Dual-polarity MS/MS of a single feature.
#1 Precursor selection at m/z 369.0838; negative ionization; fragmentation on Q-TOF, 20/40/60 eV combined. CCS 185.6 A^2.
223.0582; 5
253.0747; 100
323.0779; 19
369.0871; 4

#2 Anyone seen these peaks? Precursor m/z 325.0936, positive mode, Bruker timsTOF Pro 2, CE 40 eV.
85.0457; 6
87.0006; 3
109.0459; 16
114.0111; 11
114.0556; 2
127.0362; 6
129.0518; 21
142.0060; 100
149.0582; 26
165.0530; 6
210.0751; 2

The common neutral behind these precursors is 324.0856 from 369.0838 as [M+HCOO]-, 324.0863 from 325.0936 as [M+H]+.
State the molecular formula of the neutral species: C13H16ClF3N2O2
Can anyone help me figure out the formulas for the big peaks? from the [M+HCOO]- precursor, 323.0779 C13H15ClF3N2O2-, 253.0747 C12H14ClN2O2-
Molecule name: 1-[1-(4-chloro-1-methyl-1H-pyrrole-2-carbonyl)piperidin-2-yl]-2,2,2-trifluoroethan-1-ol
Deduced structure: c1c(Cl)cn(C)c1C(=O)N1CCCCC1C(O)C(F)(F)F
